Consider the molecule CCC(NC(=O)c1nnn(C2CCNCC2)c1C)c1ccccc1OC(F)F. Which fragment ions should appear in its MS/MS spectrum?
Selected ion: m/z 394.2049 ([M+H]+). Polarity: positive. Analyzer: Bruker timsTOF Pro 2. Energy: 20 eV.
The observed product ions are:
82.0653	24	C5H8N+
84.0810	64	C5H10N+
122.0966	9	C8H12N+
136.0761	20
139.1232	12
153.1260	33
157.0460	9	C8H7F2O+
165.0718	10
165.1028	35
185.0775	25	C10H11F2O+
210.1355	18
280.1152	9
283.1256	44
309.1415	41
366.1984	17
394.2056	100	C19H26F2N5O2+
